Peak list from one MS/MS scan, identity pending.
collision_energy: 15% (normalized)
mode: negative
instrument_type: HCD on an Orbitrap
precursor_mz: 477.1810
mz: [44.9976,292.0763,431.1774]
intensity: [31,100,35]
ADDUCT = [M+HCOO]-
FORMULA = C21H28N4O4S
SMILES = O=C(NC1CCCCCC1)c1nnc(-c2ccc(S(=O)(=O)N3CCCCC3)cc2)o1
NAME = N-CYCLOHEPTYL-5-[4-(PIPERIDINE-1-SULFONYL)PHENYL]-1,3,4-OXADIAZOLE-2-CARBOXAMIDE
